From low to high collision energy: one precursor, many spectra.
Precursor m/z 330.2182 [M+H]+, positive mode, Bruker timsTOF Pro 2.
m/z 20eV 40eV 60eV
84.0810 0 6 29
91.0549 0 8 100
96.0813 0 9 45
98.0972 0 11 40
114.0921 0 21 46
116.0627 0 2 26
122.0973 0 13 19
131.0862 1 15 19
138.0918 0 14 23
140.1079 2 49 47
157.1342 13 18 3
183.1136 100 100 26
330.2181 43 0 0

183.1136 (C9H15N2O2+) is most intense at low collision energy but is overtaken by 91.0549 (C7H7+) at high collision energy.
1. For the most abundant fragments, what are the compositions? 183.1136 C9H15N2O2+; 157.1342 C8H17N2O+; 140.1079 C8H14NO+; 138.0918 C8H12NO+; 131.0862 C10H11+; 122.0973 C8H12N+; 116.0627 C9H8+; 114.0921 C6H12NO+
2. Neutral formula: C19H27N3O2
3. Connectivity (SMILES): O=C(NCC1CN2CCCC2CO1)NCC1CC1c1ccccc1
